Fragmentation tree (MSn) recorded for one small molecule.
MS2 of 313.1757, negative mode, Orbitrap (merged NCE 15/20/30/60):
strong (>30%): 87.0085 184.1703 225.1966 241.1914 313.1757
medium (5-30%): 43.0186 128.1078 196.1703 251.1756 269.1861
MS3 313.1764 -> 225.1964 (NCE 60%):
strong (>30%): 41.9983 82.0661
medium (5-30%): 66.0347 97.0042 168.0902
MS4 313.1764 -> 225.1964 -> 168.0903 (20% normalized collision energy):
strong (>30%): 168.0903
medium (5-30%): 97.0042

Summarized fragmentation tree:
C15H25N2O5- -(C2O4)-> C13H25N2O-
- Which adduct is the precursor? [M-H]-
- Neutral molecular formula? C15H26N2O5
- Assigned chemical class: Amino acids, peptides, and analogues
- Deduced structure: O=C(NCCC(C)C)C(CC(C)C)NC(=O)C1OC1C(=O)O
- Identify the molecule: e-64c
